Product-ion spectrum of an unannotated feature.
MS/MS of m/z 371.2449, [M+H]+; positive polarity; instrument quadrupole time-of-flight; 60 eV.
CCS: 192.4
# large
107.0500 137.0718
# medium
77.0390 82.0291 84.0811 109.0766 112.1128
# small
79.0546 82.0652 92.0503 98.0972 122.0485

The [M+H]+ assignment implies a neutral mass of 371.2449 - 1.0073 = 370.2376 Da.
Elemental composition C21H30N4O2 (+2.0 ppm, RDBE 9), picked from 36 formulas within 10 ppm.
The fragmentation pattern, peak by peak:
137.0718 C7H9N2O+, loss of C14H22N2O
112.1128 C7H14N+, loss of C14H17N3O2
109.0766 C6H9N2+, loss of C15H22N2O2
107.0500 C7H7O+, loss of C14H24N4O; hydroxybenzyl
77.0390 C6H5+, loss of C15H26N4O2; phenyl
Give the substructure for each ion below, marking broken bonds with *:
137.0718 *C(=O)c1cn(C)nc1CC
112.1128 *CC1CCCN1CC
109.0766 *c1cn(C)nc1CC
107.0500 *Cc1ccc(O)cc1
The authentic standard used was 3-ethyl-N-[(1-ethylpyrrolidin-2-yl)methyl]-N-[(4-hydroxyphenyl)methyl]-1-methyl-1H-pyrazole-4-carboxamide, C21H30N4O2, SMILES CCc1nn(C)cc1C(=O)N(Cc1ccc(O)cc1)CC1CCCN1CC.
